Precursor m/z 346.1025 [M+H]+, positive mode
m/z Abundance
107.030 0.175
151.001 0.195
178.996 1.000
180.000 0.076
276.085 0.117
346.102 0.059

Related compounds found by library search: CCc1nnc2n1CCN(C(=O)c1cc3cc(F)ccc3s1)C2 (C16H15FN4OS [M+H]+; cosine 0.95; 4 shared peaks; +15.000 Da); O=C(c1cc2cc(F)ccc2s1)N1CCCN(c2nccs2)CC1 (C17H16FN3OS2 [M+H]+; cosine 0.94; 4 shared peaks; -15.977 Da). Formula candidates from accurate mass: C17H16FN3O2S (+1.4 ppm), C15H18F2NO4P (+3.1 ppm), C15H24NO2PS2 (-9.8 ppm); 83 CHNOPSFCl formulas within 10 ppm. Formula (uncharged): C17H16FN3O2S. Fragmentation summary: 276.085 C15H15FNOS+, 178.996 C9H4FOS+, 151.001 C8H4FS+. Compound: 1-(5-fluoro-1-benzothiophene-2-carbonyl)-2-(1,2,4-oxadiazol-3-yl)azepane. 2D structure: O=C(c1cc2cc(F)ccc2s1)N1CCCCCC1c1ncon1. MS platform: Bruker timsTOF Pro 2. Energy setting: stepped 20/40/60 eV. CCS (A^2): 175.8.
